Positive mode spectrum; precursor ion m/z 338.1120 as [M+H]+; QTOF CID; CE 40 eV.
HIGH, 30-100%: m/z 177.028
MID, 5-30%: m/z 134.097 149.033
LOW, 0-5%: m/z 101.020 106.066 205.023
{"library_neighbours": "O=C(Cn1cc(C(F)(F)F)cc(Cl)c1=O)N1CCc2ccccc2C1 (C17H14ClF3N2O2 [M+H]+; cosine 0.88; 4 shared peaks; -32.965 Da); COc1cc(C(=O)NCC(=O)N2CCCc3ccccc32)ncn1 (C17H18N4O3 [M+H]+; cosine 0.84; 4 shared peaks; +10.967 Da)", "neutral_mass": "337.1038", "formula": "C16H14F3N3O2", "name": "2-[2-(2-methyl-2,3-dihydro-1H-indol-1-yl)-2-oxoethyl]-6-(trifluoromethyl)-2,3-dihydropyridazin-3-one", "smiles": "c12ccccc1CC(C)N2C(=O)Cn1nc(C(F)(F)F)ccc1=O"}
